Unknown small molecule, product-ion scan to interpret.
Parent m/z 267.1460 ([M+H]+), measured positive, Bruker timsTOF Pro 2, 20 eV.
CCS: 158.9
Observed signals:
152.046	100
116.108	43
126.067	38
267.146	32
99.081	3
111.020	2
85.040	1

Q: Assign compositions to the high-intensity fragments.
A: 152.046 C6H6N3O2+; 126.067 C5H8N3O+; 116.108 C6H14NO+; 99.081 C6H11O+
Q: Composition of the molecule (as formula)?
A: C12H18N4O3
Q: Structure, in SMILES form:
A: COc1cc(NC(=O)NCC2(C)CCOC2)ncn1
